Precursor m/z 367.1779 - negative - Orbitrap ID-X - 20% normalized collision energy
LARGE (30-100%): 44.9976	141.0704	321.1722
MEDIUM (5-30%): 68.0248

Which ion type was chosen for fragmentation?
[M+HCOO]-
Neutral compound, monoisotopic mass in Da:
322.1794
Formulas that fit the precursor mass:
C19H22N4O (+1.0 ppm), C17H27N2O2P (-4.1 ppm), C9H23FN10S (-4.6 ppm), C18H27ClN2O (-4.6 ppm); 12 CHNOPSFCl formulas within 5 ppm
Formula:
C19H22N4O
Which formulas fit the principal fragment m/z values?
321.1722 C19H21N4O-; 141.0704 C11H9-; 68.0248 C2H2N3-
SMILES:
CC(C)C(Cn1ccnn1)NC(=O)Cc1cccc2ccccc12
